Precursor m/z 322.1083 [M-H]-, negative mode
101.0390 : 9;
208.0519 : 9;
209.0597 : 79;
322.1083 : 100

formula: C19H17NO4
precursor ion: C19H16NO4-
fragments: 209.0597 C14H9O2-; 208.0519 C14H8O2-
smiles: O=C(c1c(-c2ccccc2)oc2ccc(O)cc12)N1CCOCC1
instrument: Orbitrap ID-X
collision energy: stepped or merged NCE 20/60
